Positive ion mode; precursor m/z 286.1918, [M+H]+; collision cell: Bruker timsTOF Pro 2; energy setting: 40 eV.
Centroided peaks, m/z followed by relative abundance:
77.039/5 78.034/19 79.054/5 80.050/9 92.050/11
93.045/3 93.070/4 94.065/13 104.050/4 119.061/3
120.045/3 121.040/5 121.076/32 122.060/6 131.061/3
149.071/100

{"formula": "C17H23N3O", "smiles": "CN(C)c1ncccc1C(=O)N1CC2(CCC2)C1C1CC1"}
